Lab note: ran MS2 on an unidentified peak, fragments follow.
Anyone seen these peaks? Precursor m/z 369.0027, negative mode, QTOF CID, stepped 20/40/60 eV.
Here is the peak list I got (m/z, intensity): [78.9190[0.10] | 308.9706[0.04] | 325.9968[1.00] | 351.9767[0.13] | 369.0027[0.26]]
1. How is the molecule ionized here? [M-H]-
2. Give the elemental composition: C13H15BrN4O2S
3. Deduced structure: NC(=O)NC1CCN(C(=O)c2cc3cc(Br)sc3[nH]2)CC1
